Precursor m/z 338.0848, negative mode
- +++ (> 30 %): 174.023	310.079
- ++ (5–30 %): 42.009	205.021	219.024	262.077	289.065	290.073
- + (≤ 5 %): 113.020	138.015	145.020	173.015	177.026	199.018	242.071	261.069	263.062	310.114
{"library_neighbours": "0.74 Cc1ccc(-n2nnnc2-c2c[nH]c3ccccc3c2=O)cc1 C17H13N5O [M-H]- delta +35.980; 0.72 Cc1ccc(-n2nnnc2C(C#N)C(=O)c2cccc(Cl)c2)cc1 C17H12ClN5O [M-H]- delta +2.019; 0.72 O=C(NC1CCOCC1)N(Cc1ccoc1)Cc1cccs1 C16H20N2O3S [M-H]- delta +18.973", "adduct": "[M-H]-", "candidate_formulas": "C10H17N3O10 (+2.0 ppm), C17H11F2N5O (-3.2 ppm), C9H13ClF3N9 (-4.1 ppm), C19H14FNO4 (+4.1 ppm); 39 CHNOPSFCl formulas within 5 ppm", "formula": "C17H11F2N5O", "groups": "benzene ring, aryl fluoride", "smiles": "Cc1ccc(-n2nnnc2-c2cnoc2-c2ccc(F)cc2F)cc1", "name": "5-[5-(2,4-difluorophenyl)-4-isoxazolyl]-1-(4-methylphenyl)-1H-tetraazole", "instrument": "Orbitrap ID-X", "collision_energy": "NCE 30"}
